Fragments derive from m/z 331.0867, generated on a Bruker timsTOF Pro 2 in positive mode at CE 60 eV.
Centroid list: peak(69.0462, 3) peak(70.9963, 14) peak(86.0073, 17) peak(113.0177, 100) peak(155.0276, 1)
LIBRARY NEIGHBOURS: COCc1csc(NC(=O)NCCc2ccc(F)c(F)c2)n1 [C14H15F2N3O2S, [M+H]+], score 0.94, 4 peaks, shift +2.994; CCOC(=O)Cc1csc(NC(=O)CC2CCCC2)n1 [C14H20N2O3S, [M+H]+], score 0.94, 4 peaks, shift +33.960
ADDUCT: [M+H]+
FORMULA: C15H14N4O3S
FRAGMENTS: 113.0177 C4H5N2S+, 86.0073 C3H4NS+
GROUPS: amide; benzene ring; thiazole
SMILES: o1nc(-c2ccccc2C)n(Cc2csc(NC(C)=O)n2)c1=O
NAME: N-(4-{[3-(2-methylphenyl)-5-oxo-4,5-dihydro-1,2,4-oxadiazol-4-yl]methyl}-1,3-thiazol-2-yl)acetamide
